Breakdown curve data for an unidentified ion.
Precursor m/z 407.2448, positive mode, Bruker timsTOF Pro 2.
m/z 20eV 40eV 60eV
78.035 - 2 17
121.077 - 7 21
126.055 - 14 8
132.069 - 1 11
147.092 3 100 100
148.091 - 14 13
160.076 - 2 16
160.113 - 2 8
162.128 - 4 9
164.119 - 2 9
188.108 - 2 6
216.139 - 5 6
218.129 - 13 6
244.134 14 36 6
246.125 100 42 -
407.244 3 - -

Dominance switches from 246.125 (C13H16N3O2+) to 147.092 (C9H11N2+) across the collision energy range.
{"adduct": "[M+H]+", "formula": "C24H30N4O2", "smiles": "N1(C(=O)CCC(=O)N2CCN(c3ccccn3)CC2)CCCc2c(C)cc(C)cc21"}
